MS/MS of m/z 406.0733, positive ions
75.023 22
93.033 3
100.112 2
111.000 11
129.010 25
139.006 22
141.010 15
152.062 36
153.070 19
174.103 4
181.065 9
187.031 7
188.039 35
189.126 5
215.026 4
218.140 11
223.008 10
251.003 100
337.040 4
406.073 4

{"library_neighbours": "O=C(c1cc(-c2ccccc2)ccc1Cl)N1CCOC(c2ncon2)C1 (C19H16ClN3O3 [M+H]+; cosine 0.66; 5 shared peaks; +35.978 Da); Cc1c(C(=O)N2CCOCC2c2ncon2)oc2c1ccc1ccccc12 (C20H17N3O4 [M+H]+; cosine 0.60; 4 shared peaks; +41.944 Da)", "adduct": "[M+H]+", "neutral_mass": "405.0647", "formula": "C19H17Cl2N3O3", "fragments": "251.003 C13H9Cl2O+, 129.010 C6H6ClO+, 75.023 C6H3+", "class": "Benzenoids > Benzene and substituted derivatives > Diphenylethers", "smiles": "c1(Cl)ccc(Oc2ccc(C3(Cn4cncn4)OCC(C)O3)c(Cl)c2)cc1", "name": "Difenoconazole", "instrument": "Orbitrap ID-X, MSn scans merged into one pseudo-MS2", "collision_energy": "merged NCE 20/30/40/60"}
